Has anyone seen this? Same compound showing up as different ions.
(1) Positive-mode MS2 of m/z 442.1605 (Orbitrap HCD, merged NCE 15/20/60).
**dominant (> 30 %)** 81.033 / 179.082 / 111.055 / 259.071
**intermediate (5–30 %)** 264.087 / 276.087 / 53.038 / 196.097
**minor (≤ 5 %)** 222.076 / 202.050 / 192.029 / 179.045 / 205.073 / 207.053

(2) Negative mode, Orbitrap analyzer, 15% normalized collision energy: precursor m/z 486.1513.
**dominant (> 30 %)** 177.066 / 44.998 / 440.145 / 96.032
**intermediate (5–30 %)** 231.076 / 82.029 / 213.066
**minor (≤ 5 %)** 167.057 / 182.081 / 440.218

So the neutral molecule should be 441.1532 from 442.1605 as [M+H]+; 441.1531 from 486.1513 as [M+HCOO]-.
Which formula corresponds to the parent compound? C22H23N3O7
Top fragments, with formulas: from the [M+HCOO]- precursor, 440.145 C22H22N3O7-; 231.076 C12H11N2O3-; 82.029 C4H4NO-
Annotation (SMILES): COc1cc(NC(=O)C2C3C=CC4(CN(c5cc(C)on5)C(=O)C24)O3)cc(OC)c1OC
